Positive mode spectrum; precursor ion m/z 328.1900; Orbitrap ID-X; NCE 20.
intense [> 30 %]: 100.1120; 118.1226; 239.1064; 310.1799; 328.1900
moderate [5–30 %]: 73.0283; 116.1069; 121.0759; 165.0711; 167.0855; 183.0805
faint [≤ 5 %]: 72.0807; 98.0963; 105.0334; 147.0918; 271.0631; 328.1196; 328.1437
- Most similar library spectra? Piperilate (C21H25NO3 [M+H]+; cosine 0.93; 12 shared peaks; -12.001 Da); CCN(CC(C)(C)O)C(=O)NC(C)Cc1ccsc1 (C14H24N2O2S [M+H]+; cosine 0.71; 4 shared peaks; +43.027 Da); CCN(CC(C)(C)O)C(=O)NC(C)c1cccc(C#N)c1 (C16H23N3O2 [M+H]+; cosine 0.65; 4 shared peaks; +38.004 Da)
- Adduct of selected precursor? [M+H]+
- Empirical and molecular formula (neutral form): C20H25NO3
- Composition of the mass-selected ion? C20H26NO3+
- Determine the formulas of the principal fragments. 310.1799 C20H24NO2+, 118.1226 C6H16NO+, 100.1120 C6H14N+
- What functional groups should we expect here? ester; alcohol; tertiary amine; benzene ring
- SMILES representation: CCN(CC)CCOC(=O)C(O)(c1ccccc1)c1ccccc1
- What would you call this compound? Benactyzine
